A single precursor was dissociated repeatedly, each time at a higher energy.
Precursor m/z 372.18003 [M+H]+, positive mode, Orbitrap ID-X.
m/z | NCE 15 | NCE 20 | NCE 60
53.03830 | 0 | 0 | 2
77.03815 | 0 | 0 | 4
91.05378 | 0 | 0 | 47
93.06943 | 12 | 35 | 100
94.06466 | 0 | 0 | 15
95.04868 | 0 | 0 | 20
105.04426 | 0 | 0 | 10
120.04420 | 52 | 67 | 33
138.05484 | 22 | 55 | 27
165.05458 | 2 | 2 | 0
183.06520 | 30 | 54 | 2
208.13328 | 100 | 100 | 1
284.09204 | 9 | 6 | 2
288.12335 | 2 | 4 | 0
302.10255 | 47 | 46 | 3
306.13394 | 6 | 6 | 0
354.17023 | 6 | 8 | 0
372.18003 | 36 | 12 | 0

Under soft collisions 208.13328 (C12H18NO2+) leads; under hard collisions 93.06943 (C7H9+) leads.
{"fragments": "302.10255 C16H16NO5+; 208.13328 C12H18NO2+; 138.05484 C7H8NO2+; 120.04420 C7H6NO+; 95.04868 C6H7O+; 94.06466 C6H8N+; 93.06943 C7H9+; 91.05378 C7H7+", "formula": "C21H25NO5", "smiles": "CCCCCOC(=O)c1ccc(NC(=O)C2C3CC4OC(=O)C2C4C3)cc1"}
